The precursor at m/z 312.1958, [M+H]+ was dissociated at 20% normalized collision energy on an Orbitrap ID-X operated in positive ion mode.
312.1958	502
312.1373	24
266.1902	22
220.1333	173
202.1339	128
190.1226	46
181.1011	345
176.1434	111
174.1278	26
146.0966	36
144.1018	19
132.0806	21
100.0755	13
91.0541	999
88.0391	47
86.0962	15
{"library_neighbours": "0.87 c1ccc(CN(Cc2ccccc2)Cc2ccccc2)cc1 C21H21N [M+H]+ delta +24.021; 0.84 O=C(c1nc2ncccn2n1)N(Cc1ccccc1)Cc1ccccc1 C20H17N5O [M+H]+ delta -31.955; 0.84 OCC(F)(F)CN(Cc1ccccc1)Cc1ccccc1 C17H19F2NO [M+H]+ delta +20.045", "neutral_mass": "311.1885", "candidate_formulas": "C20H25NO2 (0.0 ppm), C12H29N3O4S (+2.1 ppm), C13H25N7S (-2.2 ppm); 12 CHNOPSFCl formulas within 5 ppm", "formula": "C20H25NO2", "rdbe": "9", "smiles": "CC(C)CC(C(=O)O)N(Cc1ccccc1)Cc1ccccc1", "name": "N,N-dibenzylleucine"}
